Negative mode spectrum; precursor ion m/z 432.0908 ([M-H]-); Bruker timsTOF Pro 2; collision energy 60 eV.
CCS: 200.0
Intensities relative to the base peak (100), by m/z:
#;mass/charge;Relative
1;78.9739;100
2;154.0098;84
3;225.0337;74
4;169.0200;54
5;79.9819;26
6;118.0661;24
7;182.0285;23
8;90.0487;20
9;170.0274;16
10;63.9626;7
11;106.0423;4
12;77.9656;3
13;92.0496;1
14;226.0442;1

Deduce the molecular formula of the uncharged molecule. C19H20ClN5O3S. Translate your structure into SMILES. Cc1cc(C)n(-c2ccc(Cl)c(C(=O)NCCc3ccc(S(N)(=O)=O)cc3)n2)n1.
